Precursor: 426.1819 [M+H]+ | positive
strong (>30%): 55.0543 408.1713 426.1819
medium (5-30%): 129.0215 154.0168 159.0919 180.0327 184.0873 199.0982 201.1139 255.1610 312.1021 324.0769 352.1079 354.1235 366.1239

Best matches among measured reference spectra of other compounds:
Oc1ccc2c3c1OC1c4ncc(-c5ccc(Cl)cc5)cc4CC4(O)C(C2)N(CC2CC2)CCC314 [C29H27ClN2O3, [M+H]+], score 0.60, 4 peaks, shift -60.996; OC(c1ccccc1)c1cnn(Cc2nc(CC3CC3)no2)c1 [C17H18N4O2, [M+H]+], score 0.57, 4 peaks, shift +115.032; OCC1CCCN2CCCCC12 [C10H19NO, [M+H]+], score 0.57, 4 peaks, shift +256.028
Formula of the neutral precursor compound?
C21H24ClN7O
Which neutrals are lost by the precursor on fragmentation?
H2O (water) to 408.1713
Report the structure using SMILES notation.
CC(C)(O)CNc1ncc(-c2ccnc(Nc3ccnc(Cl)c3)n2)c(CC2CC2)n1
State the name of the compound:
Vps34-IN-1
MS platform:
Orbitrap ID-X, MSn scans merged into one pseudo-MS2
Collision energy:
NCE 20/30/40/45/60 merged
